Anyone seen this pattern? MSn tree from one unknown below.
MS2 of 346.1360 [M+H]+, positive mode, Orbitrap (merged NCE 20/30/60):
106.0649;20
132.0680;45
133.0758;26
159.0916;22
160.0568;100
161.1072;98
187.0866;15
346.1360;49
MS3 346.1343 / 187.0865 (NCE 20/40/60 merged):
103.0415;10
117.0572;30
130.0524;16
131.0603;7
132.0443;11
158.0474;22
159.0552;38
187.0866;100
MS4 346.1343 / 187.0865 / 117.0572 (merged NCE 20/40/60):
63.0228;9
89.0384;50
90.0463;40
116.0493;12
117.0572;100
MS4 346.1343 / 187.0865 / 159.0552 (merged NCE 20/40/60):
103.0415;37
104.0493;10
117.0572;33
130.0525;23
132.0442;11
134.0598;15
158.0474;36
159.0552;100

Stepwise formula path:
C18H18F2N3O2+, minus C7H7F2NO gives C11H11N2O+, minus C3H4NO gives C8H7N+
C18H18F2N3O2+, minus C7H7F2NO gives C11H11N2O+, minus C2H4 gives C9H7N2O+
1. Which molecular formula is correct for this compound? C18H17F2N3O2
2. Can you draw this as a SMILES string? CCn1cc(NC(=O)Nc2ccc(OC(F)F)cc2)c2ccccc21
